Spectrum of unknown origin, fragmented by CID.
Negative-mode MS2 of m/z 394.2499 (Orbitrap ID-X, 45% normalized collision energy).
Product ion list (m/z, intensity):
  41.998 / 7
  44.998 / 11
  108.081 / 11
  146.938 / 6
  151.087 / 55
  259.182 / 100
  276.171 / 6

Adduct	[M-H]-
Formula	C24H33N3O2
Smiles	CCc1ccc(CNC(=O)CC2CCN(C(=O)c3[nH]c(C)c(C)c3C)CC2)cc1
